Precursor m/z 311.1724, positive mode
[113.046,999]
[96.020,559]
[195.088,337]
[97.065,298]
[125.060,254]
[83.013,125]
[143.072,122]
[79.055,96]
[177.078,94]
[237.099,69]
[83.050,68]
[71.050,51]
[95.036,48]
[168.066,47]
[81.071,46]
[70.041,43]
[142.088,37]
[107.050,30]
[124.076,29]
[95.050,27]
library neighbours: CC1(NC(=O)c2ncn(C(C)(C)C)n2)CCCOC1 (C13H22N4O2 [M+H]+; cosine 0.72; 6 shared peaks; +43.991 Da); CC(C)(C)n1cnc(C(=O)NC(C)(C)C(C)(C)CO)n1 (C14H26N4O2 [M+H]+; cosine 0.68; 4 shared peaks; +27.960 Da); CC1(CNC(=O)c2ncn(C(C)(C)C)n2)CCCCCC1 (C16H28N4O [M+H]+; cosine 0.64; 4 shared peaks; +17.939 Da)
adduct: [M+H]+
formula: C14H22N4O4
smiles: CC(C)(C)n1cnc(C(=O)NC2(CC(=O)O)CCCOC2)n1
instrument: Bruker timsTOF Pro 2
collision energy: 40 eV
ccs: 175.4
